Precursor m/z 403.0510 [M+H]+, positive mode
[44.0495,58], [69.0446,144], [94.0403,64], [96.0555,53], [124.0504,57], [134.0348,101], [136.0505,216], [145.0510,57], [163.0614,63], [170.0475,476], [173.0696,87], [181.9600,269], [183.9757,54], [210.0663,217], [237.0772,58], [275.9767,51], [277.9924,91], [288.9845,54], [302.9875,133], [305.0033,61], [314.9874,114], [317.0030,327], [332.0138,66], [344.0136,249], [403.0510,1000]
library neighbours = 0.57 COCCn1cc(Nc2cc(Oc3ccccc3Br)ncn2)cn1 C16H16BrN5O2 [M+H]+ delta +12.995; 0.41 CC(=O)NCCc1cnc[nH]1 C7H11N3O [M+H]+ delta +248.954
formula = C16H15BrN6O2
smiles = CNC(=O)Cn1cc(Nc2cc(Oc3ccccc3Br)ncn2)cn1
instrument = Orbitrap ID-X
collision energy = stepped or merged NCE 20/45/60
